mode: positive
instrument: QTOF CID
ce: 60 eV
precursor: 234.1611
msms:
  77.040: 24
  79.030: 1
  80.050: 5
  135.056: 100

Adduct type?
[M+H-H2O]+
Exact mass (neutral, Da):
251.1634
Provide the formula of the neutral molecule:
C13H21N3O2
Ion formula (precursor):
C13H20N3O+
Write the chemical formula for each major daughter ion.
135.056 C7H7N2O+, 80.050 C5H6N+
Rings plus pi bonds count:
5
What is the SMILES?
CC(C)C(C)(O)CNC(=O)c1n[nH]c2c1CCC2
